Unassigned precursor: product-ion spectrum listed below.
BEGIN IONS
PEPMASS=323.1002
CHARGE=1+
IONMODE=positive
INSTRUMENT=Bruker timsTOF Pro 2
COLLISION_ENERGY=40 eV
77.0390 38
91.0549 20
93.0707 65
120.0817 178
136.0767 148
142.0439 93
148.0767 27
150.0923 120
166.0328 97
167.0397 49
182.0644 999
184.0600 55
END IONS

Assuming [M+H]+, subtracting the adduct gives 323.1002 - 1.0073 = 322.0929 Da for the neutral.
formula_candidates=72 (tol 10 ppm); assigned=C14H18N4OS2; error=+2.2 ppm; rdbe=8
Fragment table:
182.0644 C9H12NOS+, loss of C5H7N3S
166.0328 C8H8NOS+, loss of C6H11N3S
150.0923 C9H12NO+, loss of C5H7N3S2
136.0767 C8H10NO+, loss of C6H9N3S2
120.0817 C8H10N+, loss of C6H9N3OS2
Substructure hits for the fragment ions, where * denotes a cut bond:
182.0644 *SCc1ncc(C)c(OC)c1C
150.0923 *Cc1ncc(C)c(OC)c1C
136.0767 *c1ncc(C)c(OC)c1C
120.0817 *Cc1ncc(C)c(*)c1C
Result: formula C14H18N4OS2, SMILES COc1c(C)cnc(CSc2nnc(NC3CC3)s2)c1C
